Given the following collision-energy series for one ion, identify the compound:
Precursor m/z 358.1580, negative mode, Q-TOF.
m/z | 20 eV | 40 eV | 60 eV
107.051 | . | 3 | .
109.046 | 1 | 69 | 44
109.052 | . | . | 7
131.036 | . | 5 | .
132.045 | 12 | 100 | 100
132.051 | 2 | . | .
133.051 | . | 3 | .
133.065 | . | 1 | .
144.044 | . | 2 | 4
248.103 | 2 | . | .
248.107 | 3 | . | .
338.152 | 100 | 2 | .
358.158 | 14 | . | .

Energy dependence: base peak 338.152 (C19H20N3O3-) at low CE -> 132.045 (C8H6NO-) at high CE.
Question: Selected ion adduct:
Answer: [M-H]-
Question: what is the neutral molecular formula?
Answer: C19H22FN3O3
Question: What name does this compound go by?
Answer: N-{[(1R,2R,4S)-4-(3-cyclopropyl-1,2,4-oxadiazol-5-yl)-2-hydroxycyclopentyl]methyl}-2-(2-fluorophenyl)acetamide
Question: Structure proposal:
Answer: O=C(Cc1ccccc1F)NCC1CC(c2nc(C3CC3)no2)CC1O
